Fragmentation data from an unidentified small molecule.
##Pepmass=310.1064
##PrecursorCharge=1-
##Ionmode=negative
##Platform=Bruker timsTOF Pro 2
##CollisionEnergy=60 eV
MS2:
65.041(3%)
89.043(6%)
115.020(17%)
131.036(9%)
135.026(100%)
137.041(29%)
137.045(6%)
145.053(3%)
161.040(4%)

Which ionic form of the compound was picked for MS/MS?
[M-H]-
Neutral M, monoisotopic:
311.1133
State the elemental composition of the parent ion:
C16H15F3NO2-
Write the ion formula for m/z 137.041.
C8H6FO-
Assigned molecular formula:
C16H16F3NO2
Exam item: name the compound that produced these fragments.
2-(3,3-difluorocyclobutyl)-N-[1-(5-fluoro-1-benzofuran-2-yl)ethyl]acetamide
Resolved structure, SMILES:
CC(NC(=O)CC1CC(F)(F)C1)c1cc2cc(F)ccc2o1
